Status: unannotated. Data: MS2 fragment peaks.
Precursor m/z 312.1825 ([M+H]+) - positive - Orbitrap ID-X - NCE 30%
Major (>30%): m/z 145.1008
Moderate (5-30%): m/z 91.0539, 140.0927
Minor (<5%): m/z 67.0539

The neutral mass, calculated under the [M+H]+ assumption, is 312.1825 - 1.0073 = 311.1752 Da.
Exam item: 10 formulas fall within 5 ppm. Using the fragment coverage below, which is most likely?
C14H22FN5O2 -1.7 ppm, 100%
C17H21N5O +2.0 ppm, 100%
C17H29NS2 +3.5 ppm, 95%
Candidate C17H21N5O preferred (+2.0 ppm, RDBE 10); candidates such as C14H22FN5O2 achieve the same coverage only with more heteroatom kinds.
Which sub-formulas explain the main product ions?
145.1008 C11H13+, loss of C6H9N5O
140.0927 C5H10N5+, loss of C12H12O
91.0539 C7H7+, loss of C10H15N5O
67.0539 C5H7+, loss of C12H15N5O
Fragment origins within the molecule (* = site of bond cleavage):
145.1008 *C1(c2ccccc2)CCCC1
140.0927 *N1CCC(c2nn[nH]n2)C1
67.0539 *C1(*)CCCC1
Compound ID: 5-[1-(1-phenylcyclopentanecarbonyl)pyrrolidin-3-yl]-2H-1,2,3,4-tetrazole; molecular formula C17H21N5O; SMILES O=C(N1CCC(c2nn[nH]n2)C1)C1(c2ccccc2)CCCC1
